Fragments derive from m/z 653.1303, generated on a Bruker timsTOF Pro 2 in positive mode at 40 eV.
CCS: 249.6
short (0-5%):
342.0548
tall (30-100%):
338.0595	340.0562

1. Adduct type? [2M+Na]+
2. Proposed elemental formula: C14H18ClNO3S
